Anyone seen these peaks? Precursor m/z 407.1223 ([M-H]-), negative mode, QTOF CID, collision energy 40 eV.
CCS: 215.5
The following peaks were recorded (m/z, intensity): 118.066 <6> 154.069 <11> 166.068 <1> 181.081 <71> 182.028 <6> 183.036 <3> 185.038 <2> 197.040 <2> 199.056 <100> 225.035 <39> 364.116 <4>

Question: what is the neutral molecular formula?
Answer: C18H24N4O3S2
Question: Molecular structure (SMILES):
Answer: CCC1CCc2nc(NC(=O)NCc3ccc(S(N)(=O)=O)cc3C)sc2C1
Question: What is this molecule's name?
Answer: 3-(6-ethyl-4,5,6,7-tetrahydro-1,3-benzothiazol-2-yl)-1-[(2-methyl-4-sulfamoylphenyl)methyl]urea
